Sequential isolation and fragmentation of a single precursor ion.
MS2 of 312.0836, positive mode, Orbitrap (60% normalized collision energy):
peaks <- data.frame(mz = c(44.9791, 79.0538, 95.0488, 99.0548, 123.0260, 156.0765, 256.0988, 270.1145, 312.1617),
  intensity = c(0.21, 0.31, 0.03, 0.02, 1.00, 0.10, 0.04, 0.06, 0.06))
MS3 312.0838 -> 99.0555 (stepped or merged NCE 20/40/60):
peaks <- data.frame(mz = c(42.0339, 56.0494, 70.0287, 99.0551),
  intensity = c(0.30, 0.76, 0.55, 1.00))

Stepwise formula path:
C13H18N3O2S2+ -(C9H11NOS2)-> C4H7N2O+
Question: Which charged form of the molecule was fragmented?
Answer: [M+H]+
Question: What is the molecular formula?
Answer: C13H17N3O2S2
Question: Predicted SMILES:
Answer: O=C1NCCN1C(=O)N1CCSC(c2cccs2)CC1
